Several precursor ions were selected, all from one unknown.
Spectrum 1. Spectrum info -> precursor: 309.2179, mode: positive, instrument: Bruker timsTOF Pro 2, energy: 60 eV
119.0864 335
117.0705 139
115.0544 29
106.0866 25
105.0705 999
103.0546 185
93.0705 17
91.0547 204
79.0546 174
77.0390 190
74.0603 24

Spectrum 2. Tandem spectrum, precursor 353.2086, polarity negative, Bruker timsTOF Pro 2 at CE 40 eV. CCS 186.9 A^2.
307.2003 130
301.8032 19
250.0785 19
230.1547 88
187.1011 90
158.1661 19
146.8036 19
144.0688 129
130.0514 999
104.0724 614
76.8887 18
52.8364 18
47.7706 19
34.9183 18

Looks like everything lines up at 308.2106 from 309.2179 as [M+H]+; 308.2104 from 353.2086 as [M+HCOO]- neutral.
1. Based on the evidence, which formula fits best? C17H28N2O3
2. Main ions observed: from the [M+H]+ precursor, 105.0705 C8H9+, 103.0546 C8H7+, 91.0547 C7H7+, 79.0546 C6H7+, 77.0390 C6H5+
3. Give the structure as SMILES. c1ccc(C(NC(=O)NCC(O)COC)C(C)(C)C)c(C)c1
4. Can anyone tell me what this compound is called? 1-[2,2-dimethyl-1-(2-methylphenyl)propyl]-3-(2-hydroxy-3-methoxypropyl)urea
